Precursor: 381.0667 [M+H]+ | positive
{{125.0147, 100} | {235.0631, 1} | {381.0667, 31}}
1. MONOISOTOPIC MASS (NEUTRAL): 380.0598
2. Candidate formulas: C17H17ClN2O4S (-0.9 ppm), C12H18Cl2N6O2S (+1.4 ppm), C14H15ClF2N2O6 (+2.0 ppm), C18H9F5N2O2 (+2.6 ppm); 95 CHNOPSFCl formulas within 5 ppm
3. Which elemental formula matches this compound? C17H17ClN2O4S
4. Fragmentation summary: 125.0147 C7H6Cl+
5. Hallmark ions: 125.0147 = chlorobenzyl
6. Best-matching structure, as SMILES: O=C(Nc1ccc(=O)n(Cc2ccccc2Cl)c1)C1CCS(=O)(=O)C1
7. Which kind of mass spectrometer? Orbitrap ID-X
8. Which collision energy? NCE 20
